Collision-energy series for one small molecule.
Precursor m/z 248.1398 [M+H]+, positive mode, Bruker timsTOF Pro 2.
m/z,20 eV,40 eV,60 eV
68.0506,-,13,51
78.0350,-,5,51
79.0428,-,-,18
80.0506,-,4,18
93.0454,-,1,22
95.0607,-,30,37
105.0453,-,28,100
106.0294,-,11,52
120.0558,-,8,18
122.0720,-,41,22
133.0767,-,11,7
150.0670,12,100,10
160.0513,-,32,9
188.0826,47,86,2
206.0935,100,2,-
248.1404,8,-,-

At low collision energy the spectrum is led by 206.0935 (C10H12N3O2+); at high energy, 105.0453 (C6H5N2+) takes over.
{"fragments": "206.0935 C10H12N3O2+; 188.0826 C10H10N3O+; 160.0513 C8H6N3O+; 150.0670 C7H8N3O+; 133.0767 C8H9N2+; 122.0720 C6H8N3+; 120.0558 C6H6N3+; 105.0453 C6H5N2+", "formula": "C13H17N3O2", "name": "N-[3-(furan-2-yl)-1-(propan-2-yl)-1H-pyrazol-5-yl]propanamide", "smiles": "CCC(=O)Nc1cc(-c2ccco2)nn1C(C)C"}
